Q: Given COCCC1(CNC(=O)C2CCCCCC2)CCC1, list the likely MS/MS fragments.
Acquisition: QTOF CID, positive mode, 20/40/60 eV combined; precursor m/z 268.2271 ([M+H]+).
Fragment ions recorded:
strong (>30%): 95.0857 [C7H11+] 97.1014 [C7H13+] 144.1390 [C8H18NO+] 236.2017 [C15H26NO+] 268.2280 [C16H30NO2+]
medium (5-30%): 67.0542 [C5H7+] 112.1122 [C7H14N+] 125.0962 [C8H13O+] 142.1230 [C8H16NO+]
weak (<5%): 69.0698 [C5H9+] 77.0383 [C6H5+] 79.0543 [C6H7+] 91.0538 [C7H7+] 93.0701 [C7H9+]
